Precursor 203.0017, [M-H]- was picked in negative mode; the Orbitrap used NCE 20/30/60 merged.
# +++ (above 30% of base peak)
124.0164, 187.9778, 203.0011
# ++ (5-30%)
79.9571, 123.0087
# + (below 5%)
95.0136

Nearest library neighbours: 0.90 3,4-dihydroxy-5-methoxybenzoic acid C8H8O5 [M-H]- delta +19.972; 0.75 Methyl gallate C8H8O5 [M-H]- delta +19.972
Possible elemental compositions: C5H10F2O2S2 (-0.3 ppm), C10H5ClN2O (-0.3 ppm), C9H5N2O2P (+0.6 ppm), C7H8O5S (-1.3 ppm); 5 CHNOPSFCl formulas within 5 ppm
Which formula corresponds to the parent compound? C7H8O5S
Which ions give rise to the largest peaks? 187.9778 C6H4O5S-; 79.9571 O3S-
Compound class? Benzenoids > Phenols > Methoxyphenols
SMILES: COc1cc(S(=O)(=O)O)ccc1O
Compound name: 4-hydroxy-3-methoxybenzenesulfonic acid
